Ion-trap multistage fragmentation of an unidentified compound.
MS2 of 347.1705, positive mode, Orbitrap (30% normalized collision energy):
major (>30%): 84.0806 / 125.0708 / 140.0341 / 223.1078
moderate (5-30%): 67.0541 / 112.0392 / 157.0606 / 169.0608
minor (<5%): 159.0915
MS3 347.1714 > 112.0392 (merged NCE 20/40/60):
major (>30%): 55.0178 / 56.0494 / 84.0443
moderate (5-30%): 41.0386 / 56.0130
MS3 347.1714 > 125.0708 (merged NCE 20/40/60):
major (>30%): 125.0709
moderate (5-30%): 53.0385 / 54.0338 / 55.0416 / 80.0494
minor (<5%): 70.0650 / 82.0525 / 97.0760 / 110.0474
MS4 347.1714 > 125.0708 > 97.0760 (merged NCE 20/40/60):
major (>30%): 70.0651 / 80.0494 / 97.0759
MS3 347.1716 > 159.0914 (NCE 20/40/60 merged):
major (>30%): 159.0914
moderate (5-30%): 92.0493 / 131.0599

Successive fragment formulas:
C17H23N4O4+ -(C12H17N3O2)-> C5H6NO2+
C17H23N4O4+ -(C11H14N2O3)-> C6H9N2O+ -(CO)-> C5H9N2+
C17H23N4O4+ -(C7H12N2O4)-> C10H11N2+
adduct: [M+H]+
formula: C17H22N4O4
smiles: CCc1cnc(OC2CCN(C(=O)CN3C(=O)CCC3=O)CC2)nc1
